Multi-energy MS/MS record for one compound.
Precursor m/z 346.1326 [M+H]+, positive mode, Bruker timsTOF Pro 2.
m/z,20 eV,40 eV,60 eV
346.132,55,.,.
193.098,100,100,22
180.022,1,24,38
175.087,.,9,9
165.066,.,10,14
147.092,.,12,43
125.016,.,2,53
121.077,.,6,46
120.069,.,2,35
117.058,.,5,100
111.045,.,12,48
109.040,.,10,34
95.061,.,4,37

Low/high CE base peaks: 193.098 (C10H13N2O2+) / 117.058 (C8H7N+).
fragments	193.098 C10H13N2O2+; 180.022 C9H7ClNO+; 165.066 C8H9N2O2+; 147.092 C9H11N2+; 125.016 C7H6Cl+; 121.077 C7H9N2+; 117.058 C8H7N+; 111.045 C6H7O2+
formula	C18H20ClN3O2
smiles	N1(C(=O)C2CCCOC2c2nccn2C)Cc2ccc(Cl)cc2C1
name	5-chloro-2-[(2R,3R)-2-(1-methyl-1H-imidazol-2-yl)oxane-3-carbonyl]-2,3-dihydro-1H-isoindole
